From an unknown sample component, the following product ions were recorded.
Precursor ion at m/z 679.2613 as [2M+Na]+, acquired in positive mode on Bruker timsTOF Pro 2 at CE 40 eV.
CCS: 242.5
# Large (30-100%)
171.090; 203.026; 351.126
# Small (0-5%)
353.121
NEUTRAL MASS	328.1358
FORMULA	C17H20N4OS
GROUPS	urea, thioether, pyridine
SMILES	CCSc1ccc(NC(=O)N(Cc2ccccn2)C2CC2)cn1
